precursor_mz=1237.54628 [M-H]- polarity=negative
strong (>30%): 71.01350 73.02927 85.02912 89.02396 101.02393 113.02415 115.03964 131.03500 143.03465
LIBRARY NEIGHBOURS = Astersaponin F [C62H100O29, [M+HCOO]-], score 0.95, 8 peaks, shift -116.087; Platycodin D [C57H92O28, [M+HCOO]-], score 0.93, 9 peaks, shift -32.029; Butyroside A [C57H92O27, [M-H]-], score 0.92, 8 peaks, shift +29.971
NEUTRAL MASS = 1238.5568
FORMULA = C57H90O29
PRECURSOR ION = C57H89O29-
DIAGNOSTIC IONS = 113.02415 = hexuronic-acid or hexose ring fragment
CLASS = Lipids and lipid-like molecules > Prenol lipids > Terpene glycosides
NP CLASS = Terpenoids > Triterpenoids
SMILES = CC1OC(OC2C(OC(=O)C34CCC(C)(C)CC3C3=CCC5C6(C)CC(O)C(OC7OC(CO)C(O)C(O)C7O)C(CO)(C(=O)O)C6CCC5(C)C3(C)CC4O)OCC(O)C2O)C(O)C(O)C1OC1OCC(O)C(OC2OCC(O)(CO)C2O)C1O
NAME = Platyconic acid A
INSTRUMENT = Orbitrap ID-X
COLLISION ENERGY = NCE 60
